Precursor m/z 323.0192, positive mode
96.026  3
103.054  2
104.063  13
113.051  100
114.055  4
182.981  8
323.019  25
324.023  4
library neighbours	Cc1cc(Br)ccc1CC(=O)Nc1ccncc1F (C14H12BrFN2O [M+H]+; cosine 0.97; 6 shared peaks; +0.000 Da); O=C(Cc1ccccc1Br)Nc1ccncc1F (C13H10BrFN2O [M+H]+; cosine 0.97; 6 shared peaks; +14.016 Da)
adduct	[M+H]+
formula	C14H12BrFN2O
smiles	c1cncc(F)c1NC(=O)C(C)c1ccc(Br)cc1
instrument	Bruker timsTOF Pro 2
collision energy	20/40/60 eV combined
ccs	168.9
